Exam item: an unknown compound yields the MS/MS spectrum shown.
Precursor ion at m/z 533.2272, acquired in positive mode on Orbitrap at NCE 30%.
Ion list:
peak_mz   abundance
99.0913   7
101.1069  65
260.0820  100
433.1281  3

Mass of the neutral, [M+H]+ basis: 533.2272 - 1.0073 = 532.2199 Da
Within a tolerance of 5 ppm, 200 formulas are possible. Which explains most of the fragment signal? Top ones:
C24H33N6O6P 0.0 ppm, 100%
C29H27F3N6O +0.1 ppm, 100%
C21H29ClF4N10 -0.4 ppm, 100%
Equal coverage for C29H27F3N6O and C24H33N6O6P in the MS/MS; the formula we report is C29H27F3N6O (+0.1 ppm, RDBE 18).
Candidate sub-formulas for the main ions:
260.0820 C16H10N3O+, loss of C13H18F3N3
101.1069 C5H13N2+, loss of C24H15F3N4O
99.0913 C5H11N2+, loss of C24H17F3N4O
These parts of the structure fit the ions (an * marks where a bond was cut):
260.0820 *C(=O)c1ccc(C)c(C#Cc2cnc3ccnn3c2)c1
101.1069 *N1CCN(C)CC1
99.0913 *N1CCN(C)CC1
What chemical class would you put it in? Anilides
The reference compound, Cc1ccc(C(=O)Nc2ccc(CN3CCN(C)CC3)c(C(F)(F)F)c2)cc1C#Cc1cnc2ccnn2c1, has the formula C29H27F3N6O.
